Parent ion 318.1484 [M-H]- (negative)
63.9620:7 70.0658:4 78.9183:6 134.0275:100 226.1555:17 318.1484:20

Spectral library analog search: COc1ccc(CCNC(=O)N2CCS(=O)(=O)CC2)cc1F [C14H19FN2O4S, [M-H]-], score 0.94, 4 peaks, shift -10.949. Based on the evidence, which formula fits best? C13H25N3O4S. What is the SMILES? CC1(C)COCCN1CCNC(=O)N1CCS(=O)(=O)CC1. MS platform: Orbitrap ID-X. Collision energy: NCE 20%.
